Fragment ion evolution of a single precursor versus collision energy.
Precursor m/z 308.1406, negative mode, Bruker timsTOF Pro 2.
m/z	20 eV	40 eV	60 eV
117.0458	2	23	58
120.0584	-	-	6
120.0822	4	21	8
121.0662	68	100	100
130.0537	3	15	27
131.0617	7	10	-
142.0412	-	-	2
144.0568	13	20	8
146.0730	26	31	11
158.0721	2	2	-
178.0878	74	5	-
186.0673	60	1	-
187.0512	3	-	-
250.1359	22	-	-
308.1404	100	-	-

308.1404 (C18H18N3O2-) dominates at low energy and 121.0662 (C8H9O-) at high energy.
1. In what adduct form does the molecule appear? [M-H]-
2. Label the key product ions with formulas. 250.1359 C16H16N3-, 186.0673 C10H8N3O-, 178.0878 C10H12NO2-, 146.0730 C8H8N3-, 144.0568 C8H6N3-, 131.0617 C8H7N2-, 130.0537 C8H6N2-, 121.0662 C8H9O-
3. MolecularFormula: C18H19N3O2
4. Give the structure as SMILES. Cc1cccc(C)c1OCC(=O)NCc1nc2ccccc2[nH]1
